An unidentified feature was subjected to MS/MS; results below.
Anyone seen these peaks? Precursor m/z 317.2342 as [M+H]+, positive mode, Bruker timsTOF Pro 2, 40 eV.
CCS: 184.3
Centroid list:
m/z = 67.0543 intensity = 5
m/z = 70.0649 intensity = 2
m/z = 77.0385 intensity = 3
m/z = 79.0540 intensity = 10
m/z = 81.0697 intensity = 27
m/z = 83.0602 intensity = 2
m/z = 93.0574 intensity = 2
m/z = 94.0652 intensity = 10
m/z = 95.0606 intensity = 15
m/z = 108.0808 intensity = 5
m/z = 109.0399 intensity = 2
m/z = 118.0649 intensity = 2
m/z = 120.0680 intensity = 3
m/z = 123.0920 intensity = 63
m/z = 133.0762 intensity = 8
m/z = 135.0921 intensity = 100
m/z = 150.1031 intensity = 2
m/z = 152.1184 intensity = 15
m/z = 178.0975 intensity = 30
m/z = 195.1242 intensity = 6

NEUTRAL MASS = 316.2263
PRECURSOR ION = C18H29N4O+
FRAGMENTS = 178.0975 C9H12N3O+, 152.1184 C8H14N3+, 135.0921 C8H11N2+, 123.0920 C7H11N2+, 81.0697 C6H9+
FORMULA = C18H28N4O
RDBE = 7
GROUPS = urea, pyrrolidine, pyrazole
NAME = N-({[1,1'-bi(cyclobutane)]-1-yl}methyl)-3-(1-methyl-1H-pyrazol-4-yl)pyrrolidine-1-carboxamide
SMILES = C1CCC1C1(CNC(=O)N2CCC(c3cnn(C)c3)C2)CCC1
